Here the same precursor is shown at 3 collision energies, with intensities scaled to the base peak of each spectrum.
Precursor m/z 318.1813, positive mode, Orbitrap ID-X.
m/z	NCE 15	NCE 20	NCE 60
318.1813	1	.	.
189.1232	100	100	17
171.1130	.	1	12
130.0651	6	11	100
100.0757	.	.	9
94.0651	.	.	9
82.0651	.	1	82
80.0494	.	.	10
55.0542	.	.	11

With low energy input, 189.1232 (C8H17N2O3+) is the prominent product ion; with high energy input, 130.0651 (C9H8N+) is.
{"adduct": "[M+H]+", "formula": "C17H23N3O3", "smiles": "COCC(=O)NC1CC(CO)N(Cc2c[nH]c3ccccc23)C1"}
